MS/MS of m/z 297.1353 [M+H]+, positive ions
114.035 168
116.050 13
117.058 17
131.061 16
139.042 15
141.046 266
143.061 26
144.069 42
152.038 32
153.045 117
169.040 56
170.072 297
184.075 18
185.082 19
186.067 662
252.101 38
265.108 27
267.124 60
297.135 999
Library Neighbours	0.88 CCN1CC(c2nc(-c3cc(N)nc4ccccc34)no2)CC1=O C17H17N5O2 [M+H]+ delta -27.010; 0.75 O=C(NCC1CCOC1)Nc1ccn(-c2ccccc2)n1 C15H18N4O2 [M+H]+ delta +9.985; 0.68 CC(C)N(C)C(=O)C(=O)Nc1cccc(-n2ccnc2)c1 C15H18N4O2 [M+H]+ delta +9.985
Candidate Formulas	C10H22Cl2N6 (-0.9 ppm), C16H16N4O2 (+2.4 ppm), C14H21N2O3P (-3.2 ppm), C13H20N4O2S (-9.0 ppm); 29 CHNOPSFCl formulas within 10 ppm
Formula	C16H16N4O2
Precursor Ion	C16H17N4O2+
Fragments	267.124 C15H15N4O+, 170.072 C10H8N3+, 144.069 C9H8N2+, 141.046 C9H5N2+
Rdbe	11
Groups	methoxy; benzene ring; pyridine
Smiles	COCC1(c2nc(-c3cc(N)nc4ccccc34)no2)CC1
Instrument	Bruker timsTOF Pro 2
Collision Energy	20/40/60 eV combined
Ccs	174.8
